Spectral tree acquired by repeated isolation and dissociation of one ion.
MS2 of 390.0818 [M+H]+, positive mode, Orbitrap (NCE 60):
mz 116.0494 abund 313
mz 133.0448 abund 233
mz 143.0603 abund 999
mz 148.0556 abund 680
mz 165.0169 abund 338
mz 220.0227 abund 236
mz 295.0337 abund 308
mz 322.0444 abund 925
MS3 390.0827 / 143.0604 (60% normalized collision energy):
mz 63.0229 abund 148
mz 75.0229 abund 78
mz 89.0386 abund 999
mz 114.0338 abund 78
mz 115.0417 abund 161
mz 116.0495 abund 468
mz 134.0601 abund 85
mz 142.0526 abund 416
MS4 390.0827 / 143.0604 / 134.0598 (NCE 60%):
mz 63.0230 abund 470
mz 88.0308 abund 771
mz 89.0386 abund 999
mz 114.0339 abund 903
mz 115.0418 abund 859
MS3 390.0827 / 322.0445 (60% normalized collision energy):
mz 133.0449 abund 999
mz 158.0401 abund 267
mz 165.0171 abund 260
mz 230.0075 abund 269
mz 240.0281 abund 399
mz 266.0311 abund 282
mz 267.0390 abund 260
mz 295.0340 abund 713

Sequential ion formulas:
C20H13FN5OS+, minus C3H4N2 gives C17H9FN3OS+
{"formula": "C20H12FN5OS", "smiles": "O=c1[nH]c(-c2ccnc(-n3cccn3)c2)nc2cc(-c3ccc(F)cc3)sc12"}
